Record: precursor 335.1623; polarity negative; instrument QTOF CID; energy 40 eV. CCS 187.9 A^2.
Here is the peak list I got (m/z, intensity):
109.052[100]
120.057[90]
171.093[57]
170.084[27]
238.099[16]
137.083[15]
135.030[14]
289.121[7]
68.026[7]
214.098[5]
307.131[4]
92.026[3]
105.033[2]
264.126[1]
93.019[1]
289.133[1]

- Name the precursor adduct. [M-H]-
- Neutral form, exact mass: 336.1699
- Calculated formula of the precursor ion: C18H19N6O-
- Major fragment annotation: 289.121 C16H13N6-; 238.099 C14H12N3O-; 171.093 C11H11N2-; 170.084 C11H10N2-; 137.083 C6H9N4-; 135.030 C5H3N4O-; 120.057 C6H6N3-; 109.052 C4H5N4-
- Mass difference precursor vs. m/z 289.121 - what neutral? C2H6O
- Top-ranked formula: C18H20N6O
- Translate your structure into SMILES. N(C(=O)c1ccc2cnc(C3CC3)n2c1C)C1(c2nnc[nH]2)CCC1
